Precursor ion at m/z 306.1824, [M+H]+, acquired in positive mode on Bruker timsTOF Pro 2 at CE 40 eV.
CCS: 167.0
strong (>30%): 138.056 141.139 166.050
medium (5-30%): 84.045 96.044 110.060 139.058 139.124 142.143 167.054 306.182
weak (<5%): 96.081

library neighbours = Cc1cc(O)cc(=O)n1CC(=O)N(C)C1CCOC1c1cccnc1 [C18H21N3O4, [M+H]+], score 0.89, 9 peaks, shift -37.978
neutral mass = 305.1739
candidate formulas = C16H23N3O3 (+3.9 ppm), C11H21F2N7O (-8.0 ppm), C21H23NO (-9.3 ppm); 17 CHNOPSFCl formulas within 10 ppm
formula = C16H23N3O3
smiles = Cc1cc(O)cc(=O)n1CC(=O)N1CC2CN(C)CC2(C)C1
